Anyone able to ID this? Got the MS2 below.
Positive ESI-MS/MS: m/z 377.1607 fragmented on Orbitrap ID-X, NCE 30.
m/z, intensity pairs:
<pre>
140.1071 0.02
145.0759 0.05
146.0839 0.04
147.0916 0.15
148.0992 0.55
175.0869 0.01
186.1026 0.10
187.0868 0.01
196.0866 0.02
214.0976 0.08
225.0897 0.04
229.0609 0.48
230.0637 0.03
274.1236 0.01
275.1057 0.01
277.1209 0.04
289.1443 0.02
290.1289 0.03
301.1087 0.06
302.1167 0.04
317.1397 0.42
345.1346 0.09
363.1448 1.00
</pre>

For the [M+H]+ case the neutral comes to 377.1607 - 1.0073 = 376.1534 Da.
51 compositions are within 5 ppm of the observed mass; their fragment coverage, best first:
C21H20N4O3 -0.3 ppm, 99%
C11H18F2N10O3 +0.8 ppm, 99%
C12H22FN8O3P -0.6 ppm, 97%
C13H22ClFN8O2 -1.1 ppm, 93%
Parsimony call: C21H20N4O3 (-0.3 ppm, RDBE 14) beats C11H18F2N10O3, which covers the fragments equally but needs more heteroatom kinds.
Observed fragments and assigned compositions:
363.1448 C20H19N4O3+, loss of CH2
317.1397 C19H17N4O+, loss of C2H4O2
229.0609 C12H9N2O3+, loss of C9H12N2
148.0992 C9H12N2+, loss of C12H9N2O3
147.0916 C9H11N2+, loss of C12H10N2O3
The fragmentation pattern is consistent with COC(=O)c1cc(C(=O)N2CCN(C)c3ccccc32)n(-c2ccccc2)n1, formula C21H20N4O3.
